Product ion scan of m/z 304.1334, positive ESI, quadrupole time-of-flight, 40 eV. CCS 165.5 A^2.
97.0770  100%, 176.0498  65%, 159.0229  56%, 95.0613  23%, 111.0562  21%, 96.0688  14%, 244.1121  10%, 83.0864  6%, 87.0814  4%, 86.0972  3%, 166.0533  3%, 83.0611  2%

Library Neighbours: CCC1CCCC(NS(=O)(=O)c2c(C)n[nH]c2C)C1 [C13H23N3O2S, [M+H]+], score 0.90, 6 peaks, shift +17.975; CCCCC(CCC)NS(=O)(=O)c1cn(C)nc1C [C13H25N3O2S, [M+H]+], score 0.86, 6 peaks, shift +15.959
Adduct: [M+H]+
Neutral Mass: 303.1253
Formula: C12H21N3O4S
Smiles: Cc1cnn(C)c1S(=O)(=O)NC(CC(=O)O)C(C)(C)C
